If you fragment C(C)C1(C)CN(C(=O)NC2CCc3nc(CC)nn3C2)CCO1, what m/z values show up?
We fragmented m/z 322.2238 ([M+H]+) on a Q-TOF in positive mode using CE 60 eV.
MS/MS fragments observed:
110.0719 , 7
111.0795 , 42
124.0879 , 11
135.0800 , 6
148.0878 , 8
150.1033 , 43
178.0854 , 8
193.1094 , 100
Ion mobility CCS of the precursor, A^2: 182.1
